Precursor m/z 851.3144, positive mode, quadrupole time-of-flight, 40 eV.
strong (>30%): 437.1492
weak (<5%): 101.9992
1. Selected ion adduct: [2M+Na]+
2. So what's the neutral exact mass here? 414.1613
3. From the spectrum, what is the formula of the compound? C22H26N2O4S
4. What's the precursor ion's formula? C44H52N4NaO8S2+
5. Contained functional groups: amide; sulfone; benzene ring; piperidine
6. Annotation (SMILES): Cc1cccc(CNC(=O)c2ccc(C(=O)N3CCCC(S(C)(=O)=O)C3)cc2)c1
